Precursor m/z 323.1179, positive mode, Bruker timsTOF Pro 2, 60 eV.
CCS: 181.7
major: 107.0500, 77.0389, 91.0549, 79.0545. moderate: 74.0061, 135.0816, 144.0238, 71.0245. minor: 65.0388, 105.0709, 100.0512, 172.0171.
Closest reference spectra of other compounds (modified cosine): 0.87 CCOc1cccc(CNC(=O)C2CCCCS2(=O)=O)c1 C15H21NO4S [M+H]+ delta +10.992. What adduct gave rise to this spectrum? [M+H]+. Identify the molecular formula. C14H18N4O3S. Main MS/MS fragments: 107.0500 C7H7O+, 91.0549 C7H7+, 77.0389 C6H5+. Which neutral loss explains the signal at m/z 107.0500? C7H12N4O2S. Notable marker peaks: 91.0549 = benzyl/tropylium; 77.0389 = phenyl. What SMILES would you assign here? CCOc1cccc(CNC(=O)CSc2n[nH]c(=O)n2C)c1.
